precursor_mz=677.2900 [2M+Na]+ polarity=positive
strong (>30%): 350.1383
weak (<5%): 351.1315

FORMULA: C17H18FN5O
FRAGMENTS: 350.1383 C17H18FN5NaO+
SMILES: c1cc(-n2ncc(C(=O)Nc3c(C)nn(C)c3C)c2C)ccc1F
NAME: 1-(4-fluorophenyl)-5-methyl-N-(1,3,5-trimethyl-1H-pyrazol-4-yl)-1H-pyrazole-4-carboxamide
INSTRUMENT: Bruker timsTOF Pro 2
COLLISION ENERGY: 20 eV
CCS: 271.1
